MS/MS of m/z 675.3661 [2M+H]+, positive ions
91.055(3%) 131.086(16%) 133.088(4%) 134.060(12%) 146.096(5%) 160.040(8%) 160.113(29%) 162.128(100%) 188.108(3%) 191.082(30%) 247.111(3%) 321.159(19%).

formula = C20H23N3O2
rdbe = 11
smiles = CN(CC1(c2ccccc2)CC1)C(=O)NCc1cccc(C(N)=O)c1
name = 3-[({methyl[(1-phenylcyclopropyl)methyl]carbamoyl}amino)methyl]benzamide
instrument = Bruker timsTOF Pro 2
collision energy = 60 eV
ccs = 253.1
